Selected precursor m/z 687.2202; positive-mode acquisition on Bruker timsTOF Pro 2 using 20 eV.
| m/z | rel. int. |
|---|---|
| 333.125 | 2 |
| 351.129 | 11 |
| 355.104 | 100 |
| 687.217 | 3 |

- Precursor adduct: [2M+Na]+
- Formula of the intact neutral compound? C15H16F4N2O2
- Calculate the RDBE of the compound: 7
